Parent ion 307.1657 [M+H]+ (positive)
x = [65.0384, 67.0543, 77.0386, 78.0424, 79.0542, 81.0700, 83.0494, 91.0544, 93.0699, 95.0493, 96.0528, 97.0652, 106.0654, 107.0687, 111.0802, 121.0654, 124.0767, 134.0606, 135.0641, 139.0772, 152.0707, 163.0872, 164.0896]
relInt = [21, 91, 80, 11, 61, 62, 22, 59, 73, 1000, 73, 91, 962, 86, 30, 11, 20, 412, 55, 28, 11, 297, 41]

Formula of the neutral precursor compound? C16H22N2O4. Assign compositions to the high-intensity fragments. 163.0872 C9H11N2O+; 134.0606 C8H8NO+; 106.0654 C7H8N+; 95.0493 C6H7O+; 67.0543 C5H7+. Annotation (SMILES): CCc1ccnc(C(=O)NCC(C(=O)O)C2CCOCC2)c1. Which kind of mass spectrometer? Bruker timsTOF Pro 2. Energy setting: 40 eV. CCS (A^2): 175.9.
